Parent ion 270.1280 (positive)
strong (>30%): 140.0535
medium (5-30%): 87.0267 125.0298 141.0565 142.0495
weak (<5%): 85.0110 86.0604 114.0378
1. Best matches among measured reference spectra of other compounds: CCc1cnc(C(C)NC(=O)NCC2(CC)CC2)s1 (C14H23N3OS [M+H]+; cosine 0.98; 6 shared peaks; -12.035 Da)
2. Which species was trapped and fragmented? [M+H]+
3. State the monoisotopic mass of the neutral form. 269.1198
4. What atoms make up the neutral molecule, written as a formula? C12H19N3O2S
5. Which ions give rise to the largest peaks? 140.0535 C7H10NS+, 125.0298 C6H7NS+
6. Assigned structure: c1(C(C)NC(=O)C(C)NC(C)=O)nc(CC)cs1
7. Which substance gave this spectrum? 2-acetamido-N-[1-(4-ethyl-1,3-thiazol-2-yl)ethyl]propanamide
8. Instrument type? Bruker timsTOF Pro 2
9. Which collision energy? 40 eV
10. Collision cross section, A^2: 157.6
